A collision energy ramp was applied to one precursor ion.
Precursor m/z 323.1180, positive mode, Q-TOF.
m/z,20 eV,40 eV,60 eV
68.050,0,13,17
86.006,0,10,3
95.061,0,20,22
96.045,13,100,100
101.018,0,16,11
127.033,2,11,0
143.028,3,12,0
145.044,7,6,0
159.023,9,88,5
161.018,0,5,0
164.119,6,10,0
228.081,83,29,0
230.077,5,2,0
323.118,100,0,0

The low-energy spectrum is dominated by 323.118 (C14H19N4O3S+), the high-energy spectrum by 96.045 (C5H6NO+).
Adduct: [M+H]+
Fragments: 228.081 C9H14N3O2S+, 143.028 C5H7N2OS+, 101.018 C3H5N2S+, 96.045 C5H6NO+, 95.061 C5H7N2+, 68.050 C4H6N+
Formula: C14H18N4O3S
Smiles: Cc1nc(S(=O)(=O)N2CCC(Oc3cccnc3)C2)cn1C
